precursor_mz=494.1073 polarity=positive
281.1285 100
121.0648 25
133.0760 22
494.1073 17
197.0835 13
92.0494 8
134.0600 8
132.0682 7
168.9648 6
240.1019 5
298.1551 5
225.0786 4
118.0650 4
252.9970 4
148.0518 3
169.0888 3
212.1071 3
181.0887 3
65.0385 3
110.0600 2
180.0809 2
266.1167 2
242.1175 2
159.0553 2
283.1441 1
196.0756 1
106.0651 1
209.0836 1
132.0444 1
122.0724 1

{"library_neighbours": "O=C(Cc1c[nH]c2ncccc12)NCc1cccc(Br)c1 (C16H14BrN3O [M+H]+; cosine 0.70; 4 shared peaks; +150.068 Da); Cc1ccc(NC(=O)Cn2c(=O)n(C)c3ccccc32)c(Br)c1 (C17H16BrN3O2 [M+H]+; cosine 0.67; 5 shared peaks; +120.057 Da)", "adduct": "[M+H]+", "neutral_mass": "493.1001", "formula": "C25H24BrN3O3", "diagnostic_ions": "121.0648 = methoxybenzyl", "groups": "amide, methoxy, benzene ring, aryl bromide", "smiles": "COc1ccc(CC(=O)Nc2ccc(C(C)=NNC(=O)Cc3ccc(Br)cc3)cc2)cc1", "instrument": "Orbitrap ID-X", "collision_energy": "merged NCE 20/30/60"}
